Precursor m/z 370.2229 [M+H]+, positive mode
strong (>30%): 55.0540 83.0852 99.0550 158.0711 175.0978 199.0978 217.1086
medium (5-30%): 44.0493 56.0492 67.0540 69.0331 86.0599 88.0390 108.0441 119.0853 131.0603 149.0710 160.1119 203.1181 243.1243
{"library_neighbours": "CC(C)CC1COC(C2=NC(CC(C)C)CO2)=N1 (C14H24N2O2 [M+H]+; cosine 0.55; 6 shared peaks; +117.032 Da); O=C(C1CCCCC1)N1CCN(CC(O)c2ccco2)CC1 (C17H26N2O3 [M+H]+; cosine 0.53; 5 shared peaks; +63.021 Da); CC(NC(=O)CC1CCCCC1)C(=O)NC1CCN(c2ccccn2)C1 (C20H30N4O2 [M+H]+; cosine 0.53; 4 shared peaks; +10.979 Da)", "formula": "C20H27N5O2", "smiles": "CC(CC(=O)NCc1cccnc1-n1ccnc1)NC(=O)C1CCCCC1", "instrument": "Orbitrap ID-X", "collision_energy": "60% (normalized)"}
